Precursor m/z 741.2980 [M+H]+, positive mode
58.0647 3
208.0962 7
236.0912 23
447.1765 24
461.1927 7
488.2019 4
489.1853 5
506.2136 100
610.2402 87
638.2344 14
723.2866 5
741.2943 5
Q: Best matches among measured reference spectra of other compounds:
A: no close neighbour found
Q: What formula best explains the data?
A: C37H48N4O8S2
Q: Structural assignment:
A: CCCCC1(CCCC)CN(c2ccccc2)c2cc(SC)c(OCC(=O)NC(C(=O)NC(CC)C(=O)O)c3ccc(O)cc3)cc2S(=O)(=O)N1
Q: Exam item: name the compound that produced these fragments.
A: Odevixibat
Q: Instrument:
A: Orbitrap ID-X
Q: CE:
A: NCE 15%
